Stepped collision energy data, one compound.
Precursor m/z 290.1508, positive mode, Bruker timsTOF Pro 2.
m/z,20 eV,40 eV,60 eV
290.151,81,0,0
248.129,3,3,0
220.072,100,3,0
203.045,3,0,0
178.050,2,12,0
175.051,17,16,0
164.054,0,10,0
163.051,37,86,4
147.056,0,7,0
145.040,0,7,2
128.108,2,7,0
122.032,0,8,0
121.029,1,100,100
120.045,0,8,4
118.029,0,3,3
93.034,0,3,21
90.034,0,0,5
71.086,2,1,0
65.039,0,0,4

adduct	[M+H]+
fragments	220.072 C10H10N3O3+, 175.051 C9H7N2O2+, 163.051 C8H7N2O2+, 93.034 C6H5O+
formula	C15H19N3O3
smiles	CC(C)C(C)NC(=O)COc1ccc(-c2nnco2)cc1
